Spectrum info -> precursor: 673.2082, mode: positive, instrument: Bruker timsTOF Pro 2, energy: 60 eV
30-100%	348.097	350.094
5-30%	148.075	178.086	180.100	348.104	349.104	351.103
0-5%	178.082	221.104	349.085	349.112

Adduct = [2M+Na]+
Neutral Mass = 325.1081
Formula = C16H20ClNO4
Name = 3-{1-[2-(2-chlorophenoxy)acetyl]piperidin-3-yl}propanoic acid
Smiles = c1ccc(Cl)c(OCC(=O)N2CCCC(CCC(=O)O)C2)c1
